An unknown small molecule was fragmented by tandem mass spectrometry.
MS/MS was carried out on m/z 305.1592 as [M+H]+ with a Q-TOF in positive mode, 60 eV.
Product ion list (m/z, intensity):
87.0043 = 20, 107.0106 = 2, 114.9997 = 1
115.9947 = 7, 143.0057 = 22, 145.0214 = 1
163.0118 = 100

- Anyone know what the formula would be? C13H19F3N4O
- Which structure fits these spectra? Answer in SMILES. CC(C)n1ncc(C(=O)N2CCCNCC2)c1C(F)(F)F
